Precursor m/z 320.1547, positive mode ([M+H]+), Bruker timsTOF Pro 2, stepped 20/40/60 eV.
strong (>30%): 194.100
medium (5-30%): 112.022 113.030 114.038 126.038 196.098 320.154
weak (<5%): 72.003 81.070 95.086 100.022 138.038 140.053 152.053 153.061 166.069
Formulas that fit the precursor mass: C15H21N5OS (+2.3 ppm), C14H23ClFN3O2 (+3.6 ppm), C13H23FN3O3P (+4.1 ppm), C7H20ClF2N9O (+8.4 ppm); 32 CHNOPSFCl formulas within 10 ppm
Proposed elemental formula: C15H21N5OS
Q: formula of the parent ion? C15H22N5OS+
Key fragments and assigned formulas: 194.100 C11H16NS+, 126.038 C6H8NS+, 113.030 C5H7NS+, 112.022 C5H6NS+, 100.022 C4H6NS+
Candidate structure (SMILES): Cc1csc(C2(NC(=O)Cn3cncn3)CCCCCC2)n1
